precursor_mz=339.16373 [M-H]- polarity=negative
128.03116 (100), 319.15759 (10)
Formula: C16H22F2N4O2
Fragments: 319.15759 C16H20FN4O2-, 128.03116 C6H4F2N-
Smiles: CN(C)C(=O)N1CCC(CNC(=O)Nc2c(F)cccc2F)CC1
Instrument: Orbitrap ID-X
Collision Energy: 30% (normalized)
